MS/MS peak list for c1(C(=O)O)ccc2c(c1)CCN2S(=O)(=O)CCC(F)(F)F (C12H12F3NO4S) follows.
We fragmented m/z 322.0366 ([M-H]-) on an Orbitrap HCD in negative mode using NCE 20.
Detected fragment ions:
> 30 %: 322.0360,160.9883,161.0475
5–30 %: 278.0461,160.0398,132.0449
≤ 5 %: 118.0658,182.0275,181.0196,133.0528,214.0843,176.9831,64.9697
